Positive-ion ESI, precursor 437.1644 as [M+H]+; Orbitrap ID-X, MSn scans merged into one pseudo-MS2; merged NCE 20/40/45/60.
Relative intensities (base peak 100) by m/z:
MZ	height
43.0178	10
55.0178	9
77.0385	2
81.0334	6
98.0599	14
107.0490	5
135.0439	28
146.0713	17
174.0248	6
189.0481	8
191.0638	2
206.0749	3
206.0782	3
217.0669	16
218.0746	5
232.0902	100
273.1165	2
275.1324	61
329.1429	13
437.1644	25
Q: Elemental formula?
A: C23H24N4O3S
Q: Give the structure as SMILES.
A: c1cccc2c1OCC(C(=O)N1CCN(c3ccc(-c4nc(CC)cs4)cn3)CC1)O2
Q: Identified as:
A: 1-(2,3-DIHYDRO-1,4-BENZODIOXINE-2-CARBONYL)-4-[5-(4-ETHYL-1,3-THIAZOL-2-YL)PYRIDIN-2-YL]PIPERAZINE
